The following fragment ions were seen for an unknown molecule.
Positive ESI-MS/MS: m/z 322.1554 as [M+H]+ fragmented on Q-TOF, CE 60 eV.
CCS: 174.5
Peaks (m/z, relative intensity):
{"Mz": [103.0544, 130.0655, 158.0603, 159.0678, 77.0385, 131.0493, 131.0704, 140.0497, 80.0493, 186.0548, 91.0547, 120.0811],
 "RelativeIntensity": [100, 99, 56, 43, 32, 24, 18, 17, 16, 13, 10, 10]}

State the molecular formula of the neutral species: C19H19N3O2. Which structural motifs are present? amide, pyridine, pyrrolidine, furan. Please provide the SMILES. Cc1nc(-c2ccco2)ccc1C(=O)N1CCCC1c1ccc[nH]1.
